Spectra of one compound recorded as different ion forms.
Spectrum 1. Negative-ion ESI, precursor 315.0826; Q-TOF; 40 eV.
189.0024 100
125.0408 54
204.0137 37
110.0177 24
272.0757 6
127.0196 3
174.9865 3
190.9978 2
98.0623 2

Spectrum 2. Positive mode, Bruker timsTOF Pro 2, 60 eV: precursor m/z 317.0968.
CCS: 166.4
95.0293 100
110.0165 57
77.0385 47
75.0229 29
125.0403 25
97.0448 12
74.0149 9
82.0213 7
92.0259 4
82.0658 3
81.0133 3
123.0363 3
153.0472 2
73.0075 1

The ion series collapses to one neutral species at 316.0899 from 315.0826 as [M-H]-, 316.0895 from 317.0968 as [M+H]+.
1. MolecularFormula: C13H17FN2O4S
2. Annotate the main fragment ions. from the [M+H]+ precursor, 125.0403 C7H6FO+, 110.0165 C6H3FO+, 95.0293 C6H4F+, 77.0385 C6H5+, 75.0229 C6H3+
3. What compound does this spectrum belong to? (3S,4S)-1-(4-fluoro-3-methoxybenzenesulfonyl)-4-methylpyrrolidine-3-carboxamide
4. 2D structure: COc1cc(S(=O)(=O)N2CC(C)C(C(N)=O)C2)ccc1F
